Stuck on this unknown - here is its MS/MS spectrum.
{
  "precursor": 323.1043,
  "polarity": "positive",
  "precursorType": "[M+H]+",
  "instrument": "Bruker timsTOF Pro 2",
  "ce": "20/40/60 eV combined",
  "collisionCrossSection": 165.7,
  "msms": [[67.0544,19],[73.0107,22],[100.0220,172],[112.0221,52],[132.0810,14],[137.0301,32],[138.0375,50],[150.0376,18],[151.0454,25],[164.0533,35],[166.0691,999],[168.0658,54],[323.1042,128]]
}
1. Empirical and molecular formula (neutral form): C13H17F3N2O2S
2. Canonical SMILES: Cc1csc(C2(NC(=O)COCC(F)(F)F)CCCC2)n1
3. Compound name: N-[1-(4-methyl-1,3-thiazol-2-yl)cyclopentyl]-2-(2,2,2-trifluoroethoxy)acetamide
